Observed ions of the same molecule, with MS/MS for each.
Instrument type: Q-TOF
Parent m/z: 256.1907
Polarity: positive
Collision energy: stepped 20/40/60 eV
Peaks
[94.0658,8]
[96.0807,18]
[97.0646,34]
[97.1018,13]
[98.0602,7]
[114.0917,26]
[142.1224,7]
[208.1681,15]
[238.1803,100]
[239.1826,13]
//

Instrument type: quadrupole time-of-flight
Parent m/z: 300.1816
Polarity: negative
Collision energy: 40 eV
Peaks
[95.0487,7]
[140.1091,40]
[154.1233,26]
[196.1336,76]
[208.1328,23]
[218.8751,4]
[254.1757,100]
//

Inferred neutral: 255.1834 from 256.1907 as [M+H]+, 255.1834 from 300.1816 as [M+HCOO]-
1. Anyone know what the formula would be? C14H25NO3
2. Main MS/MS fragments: from the [M+HCOO]- precursor, 254.1757 C14H24NO3-, 208.1328 C12H18NO2-, 196.1336 C11H18NO2-, 154.1233 C9H16NO-, 140.1091 C8H14NO-
3. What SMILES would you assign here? O=C(CC1CCCCC1)NCC1(O)CCOCC1
